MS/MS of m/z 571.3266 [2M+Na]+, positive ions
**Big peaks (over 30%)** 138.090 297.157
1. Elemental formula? C16H22N2O2
2. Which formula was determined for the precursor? C32H44N4NaO4+
3. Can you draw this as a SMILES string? C(N(C)C(=O)NC1Cc2ccccc2C1)C1(O)CCC1
4. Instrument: Bruker timsTOF Pro 2
5. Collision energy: 40 eV
6. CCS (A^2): 239.9
